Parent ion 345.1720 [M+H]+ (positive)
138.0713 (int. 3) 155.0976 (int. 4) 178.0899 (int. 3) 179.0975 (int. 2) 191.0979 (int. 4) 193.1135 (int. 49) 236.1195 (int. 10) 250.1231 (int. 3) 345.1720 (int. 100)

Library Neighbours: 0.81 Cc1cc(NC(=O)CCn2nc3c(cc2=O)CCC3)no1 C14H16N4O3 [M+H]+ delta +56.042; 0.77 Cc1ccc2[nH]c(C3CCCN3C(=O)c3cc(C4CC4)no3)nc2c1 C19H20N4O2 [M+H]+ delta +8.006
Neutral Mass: 344.1649
Formula: C18H21FN4O2
Fragments: 236.1195 C12H15FN3O+, 193.1135 C11H14FN2+, 191.0979 C11H12FN2+, 178.0899 C10H11FN2+, 138.0713 C8H9FN+
Smiles: CC(=NNC(=O)CN1CCN(c2ccc(F)cc2)CC1)c1ccco1
Instrument: Orbitrap ID-X
Collision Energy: 20% (normalized)
